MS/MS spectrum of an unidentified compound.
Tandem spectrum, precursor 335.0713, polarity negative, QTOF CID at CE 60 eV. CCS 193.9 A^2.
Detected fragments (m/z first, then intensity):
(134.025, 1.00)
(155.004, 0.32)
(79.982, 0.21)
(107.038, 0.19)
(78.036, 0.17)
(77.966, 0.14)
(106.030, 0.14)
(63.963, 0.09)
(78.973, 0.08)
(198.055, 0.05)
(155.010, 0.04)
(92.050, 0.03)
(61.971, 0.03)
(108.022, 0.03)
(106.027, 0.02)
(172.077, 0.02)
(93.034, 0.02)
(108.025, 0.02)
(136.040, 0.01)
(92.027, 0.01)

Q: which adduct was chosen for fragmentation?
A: [M-H]-
Q: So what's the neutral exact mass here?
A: 336.0780
Q: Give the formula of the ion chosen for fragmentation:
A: C15H15N2O5S-
Q: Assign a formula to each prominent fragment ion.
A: 134.025 C7H4NO2-, 107.038 C6H5NO-, 106.030 C6H4NO-, 79.982 H2NO2S-, 78.973 HNO2S-, 78.036 C5H4N-, 77.966 NO2S-, 63.963 O2S-
Q: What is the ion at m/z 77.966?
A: NO2S-
Q: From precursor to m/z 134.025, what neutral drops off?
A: C8H11NO3S
Q: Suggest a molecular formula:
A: C15H16N2O5S
Q: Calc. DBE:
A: 9
Q: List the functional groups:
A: amide; methoxy; sulfonamide; benzene ring
Q: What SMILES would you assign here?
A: c1cc(S(N)(=O)=O)ccc1Oc1ccc(NC(=O)COC)cc1
